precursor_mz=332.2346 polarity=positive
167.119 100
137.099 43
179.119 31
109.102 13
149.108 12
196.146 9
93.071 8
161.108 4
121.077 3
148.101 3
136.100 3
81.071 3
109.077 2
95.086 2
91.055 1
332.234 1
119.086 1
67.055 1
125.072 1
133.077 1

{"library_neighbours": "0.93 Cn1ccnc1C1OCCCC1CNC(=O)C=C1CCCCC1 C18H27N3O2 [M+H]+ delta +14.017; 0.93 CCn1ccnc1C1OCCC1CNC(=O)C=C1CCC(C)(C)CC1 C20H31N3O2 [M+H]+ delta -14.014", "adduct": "[M+H]+", "neutral_mass": "331.2260", "candidate_formulas": "C18H34ClNO2 (-1.5 ppm), C19H29N3O2 (+4.1 ppm), C14H30ClN7 (+6.6 ppm), C14H27F2N7 (-6.9 ppm), C12H26FN9O (+8.7 ppm); 13 CHNOPSFCl formulas within 10 ppm", "formula": "C19H29N3O2", "precursor_ion": "C19H30N3O2+", "fragments": "179.119 C10H15N2O+; 167.119 C9H15N2O+; 137.099 C9H13O+", "rdbe": "7", "groups": "amide, imidazole", "smiles": "CCn1ccnc1C1OCCC1CNC(=O)C=C1CCC(C)CC1", "instrument": "Bruker timsTOF Pro 2", "collision_energy": "40 eV", "ccs": "185.5"}
